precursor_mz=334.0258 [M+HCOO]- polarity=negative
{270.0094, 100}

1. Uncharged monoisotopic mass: 289.0272
2. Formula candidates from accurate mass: C12H13Cl2NO3 (+1.2 ppm), C8H11ClF3N3OS (+4.3 ppm), C8H13F2NO4S2 (+7.6 ppm); 49 CHNOPSFCl formulas within 10 ppm
3. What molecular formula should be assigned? C12H13Cl2NO3
4. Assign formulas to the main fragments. 270.0094 C12H10Cl2NO2-
5. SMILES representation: CN(C(=O)CO)C1c2cc(Cl)cc(Cl)c2CC1O
6. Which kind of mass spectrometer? Bruker timsTOF Pro 2
7. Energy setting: 20 eV
8. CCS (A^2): 169.8
